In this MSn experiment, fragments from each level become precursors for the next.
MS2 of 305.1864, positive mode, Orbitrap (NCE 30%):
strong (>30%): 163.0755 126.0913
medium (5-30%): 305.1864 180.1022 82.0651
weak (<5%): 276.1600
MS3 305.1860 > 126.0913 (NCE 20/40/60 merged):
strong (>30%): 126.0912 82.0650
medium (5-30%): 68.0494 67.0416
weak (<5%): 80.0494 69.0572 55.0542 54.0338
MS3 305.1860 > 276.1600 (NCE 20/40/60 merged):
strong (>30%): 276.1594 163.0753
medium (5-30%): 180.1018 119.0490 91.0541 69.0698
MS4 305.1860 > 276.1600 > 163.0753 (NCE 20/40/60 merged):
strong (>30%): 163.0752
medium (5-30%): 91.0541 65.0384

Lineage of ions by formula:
C17H25N2O3+ -(C10H13NO2)-> C7H12NO+
C17H25N2O3+ -(CH3N)-> C16H22NO3+ -(C6H11NO)-> C10H11O2+
- Precursor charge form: [M+H]+
- Which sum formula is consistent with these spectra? C17H24N2O3
- Molecular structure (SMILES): C1COc2ccc(CCNC(=O)CCC3CCNC3)cc2O1
